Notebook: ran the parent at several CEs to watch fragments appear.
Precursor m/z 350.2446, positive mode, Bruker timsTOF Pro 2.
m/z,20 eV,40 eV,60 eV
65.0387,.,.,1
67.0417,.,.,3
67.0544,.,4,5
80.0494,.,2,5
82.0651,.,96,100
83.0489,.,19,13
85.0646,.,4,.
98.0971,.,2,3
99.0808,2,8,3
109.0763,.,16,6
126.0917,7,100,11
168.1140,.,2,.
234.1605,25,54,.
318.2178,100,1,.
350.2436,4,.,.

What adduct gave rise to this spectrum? [M+NH4]+. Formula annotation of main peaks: 126.0917 C7H12NO+; 83.0489 C5H7O+; 82.0651 C5H8N+. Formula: C19H28N2O3. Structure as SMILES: CCOC1CC(NC(=O)c2ccccc2N(C)C(=O)CC)C1(C)C.
